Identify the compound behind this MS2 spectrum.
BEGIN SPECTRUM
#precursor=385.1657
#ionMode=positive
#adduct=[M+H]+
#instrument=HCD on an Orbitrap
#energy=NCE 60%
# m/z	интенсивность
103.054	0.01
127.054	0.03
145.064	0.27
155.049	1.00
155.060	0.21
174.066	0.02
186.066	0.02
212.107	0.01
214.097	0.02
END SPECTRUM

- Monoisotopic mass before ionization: 384.1586
- Looking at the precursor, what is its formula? C23H21N4O2+
- Major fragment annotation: 155.049 C11H7O+
- Ion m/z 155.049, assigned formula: C11H7O+
- Neutral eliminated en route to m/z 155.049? C12H14N4O
- Which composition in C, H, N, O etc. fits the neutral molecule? C23H20N4O2
- RDBE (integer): 16
- Which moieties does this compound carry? amide; benzene ring; pyridine
- Annotation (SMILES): O=C(NCCCn1nc(-c2ccncc2)ccc1=O)c1ccc2ccccc2c1
